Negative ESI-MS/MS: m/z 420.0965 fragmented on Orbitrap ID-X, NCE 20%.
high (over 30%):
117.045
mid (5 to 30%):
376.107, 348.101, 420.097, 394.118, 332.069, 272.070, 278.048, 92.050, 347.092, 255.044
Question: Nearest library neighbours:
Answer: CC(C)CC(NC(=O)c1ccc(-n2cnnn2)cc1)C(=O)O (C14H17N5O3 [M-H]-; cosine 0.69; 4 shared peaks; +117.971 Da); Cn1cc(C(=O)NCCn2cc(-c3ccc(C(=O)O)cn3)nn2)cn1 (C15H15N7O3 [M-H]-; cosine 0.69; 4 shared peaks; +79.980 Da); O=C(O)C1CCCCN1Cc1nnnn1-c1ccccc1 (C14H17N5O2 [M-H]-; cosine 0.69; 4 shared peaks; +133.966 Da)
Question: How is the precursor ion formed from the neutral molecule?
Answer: [M-H]-
Question: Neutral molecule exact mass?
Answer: 421.1054
Question: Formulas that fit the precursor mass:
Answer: C13H21ClFN9S2 (+0.9 ppm), C20H15N5O6 (+3.7 ppm), C20H16ClN7O2 (-3.9 ppm), C15H27ClF2NO4PS (-4.1 ppm), C12H25ClFN5O4S2 (+4.1 ppm); 106 CHNOPSFCl formulas within 5 ppm
Question: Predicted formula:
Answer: C20H16ClN7O2
Question: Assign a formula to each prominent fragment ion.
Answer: 376.107 C19H15ClN7-
Question: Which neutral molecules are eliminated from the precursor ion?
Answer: CO2 (carbon dioxide) to 376.107
Question: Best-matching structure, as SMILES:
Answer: c1(-c2nnnn2-c2ccccc2)cnc(N(C)CC(=O)O)nc1-c1ccc(Cl)cc1
